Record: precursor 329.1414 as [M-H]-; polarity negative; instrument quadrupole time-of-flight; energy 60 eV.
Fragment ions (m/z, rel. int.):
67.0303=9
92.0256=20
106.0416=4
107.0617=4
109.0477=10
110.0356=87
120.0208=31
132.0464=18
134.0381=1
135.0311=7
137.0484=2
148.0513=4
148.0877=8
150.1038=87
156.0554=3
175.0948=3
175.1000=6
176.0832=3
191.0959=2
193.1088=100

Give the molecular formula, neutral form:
C17H19FN4O2
DBE:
10
What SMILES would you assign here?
NC(=O)c1cn[nH]c1C1CCCCN1C(=O)Cc1ccccc1F
